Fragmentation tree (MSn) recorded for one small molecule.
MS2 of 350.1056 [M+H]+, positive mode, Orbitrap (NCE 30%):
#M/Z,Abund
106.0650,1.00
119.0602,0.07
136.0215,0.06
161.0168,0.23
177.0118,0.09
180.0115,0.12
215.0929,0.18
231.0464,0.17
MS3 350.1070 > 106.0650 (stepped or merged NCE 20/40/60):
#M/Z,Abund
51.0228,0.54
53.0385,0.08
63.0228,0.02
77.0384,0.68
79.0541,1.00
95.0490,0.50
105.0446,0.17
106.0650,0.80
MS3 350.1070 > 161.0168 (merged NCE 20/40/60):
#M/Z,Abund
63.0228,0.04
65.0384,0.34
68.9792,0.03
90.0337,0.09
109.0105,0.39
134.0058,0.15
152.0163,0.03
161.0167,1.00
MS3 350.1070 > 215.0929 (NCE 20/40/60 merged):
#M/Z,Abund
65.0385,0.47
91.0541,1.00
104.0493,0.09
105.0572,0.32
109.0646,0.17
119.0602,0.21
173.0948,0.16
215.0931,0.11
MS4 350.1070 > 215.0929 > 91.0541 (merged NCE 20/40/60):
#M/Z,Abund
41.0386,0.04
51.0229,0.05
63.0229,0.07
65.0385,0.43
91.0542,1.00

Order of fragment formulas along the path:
C18H16N5OS+ -(C11H8N4OS)-> C7H8N+
C18H16N5OS+ -(C7H5NS)-> C11H11N4O+ -(C4H4N4O)-> C7H7+
- What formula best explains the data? C18H15N5OS
- Proposed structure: CC(=O)c1nnc(-c2nc3ccccc3s2)n1Nc1ccc(C)cc1
